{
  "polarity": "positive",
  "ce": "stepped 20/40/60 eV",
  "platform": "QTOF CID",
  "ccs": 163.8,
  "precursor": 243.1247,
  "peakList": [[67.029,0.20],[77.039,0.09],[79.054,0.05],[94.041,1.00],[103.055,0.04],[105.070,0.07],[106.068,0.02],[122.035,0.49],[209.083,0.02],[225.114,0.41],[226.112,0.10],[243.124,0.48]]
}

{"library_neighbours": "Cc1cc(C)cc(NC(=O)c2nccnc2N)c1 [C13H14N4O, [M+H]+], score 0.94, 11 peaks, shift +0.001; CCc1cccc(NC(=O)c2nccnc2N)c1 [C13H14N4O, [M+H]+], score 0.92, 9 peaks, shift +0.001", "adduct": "[M+H]+", "neutral_mass": "242.1168", "formula": "C13H14N4O", "name": "3-amino-N-(3,4-dimethylphenyl)pyrazine-2-carboxamide", "smiles": "Cc1ccc(NC(=O)c2nccnc2N)cc1C"}
